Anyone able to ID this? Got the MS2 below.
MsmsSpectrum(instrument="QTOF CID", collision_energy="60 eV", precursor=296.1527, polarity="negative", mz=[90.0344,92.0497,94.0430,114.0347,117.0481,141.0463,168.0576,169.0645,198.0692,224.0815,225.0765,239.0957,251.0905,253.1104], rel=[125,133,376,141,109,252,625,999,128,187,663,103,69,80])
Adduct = [M-H]-
Precursor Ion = C16H18N5O-
Fragments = 224.0815 C13H10N3O-; 198.0692 C11H8N3O-; 169.0645 C12H9O-; 168.0576 C10H6N3-; 141.0463 C9H5N2-; 114.0347 C8H4N-; 94.0430 C4H4N3-; 92.0497 C6H6N-
Formula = C16H19N5O
Rdbe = 10
Smiles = c1(C(=O)N2CCNCC2C)cccc(Nc2cnccn2)c1
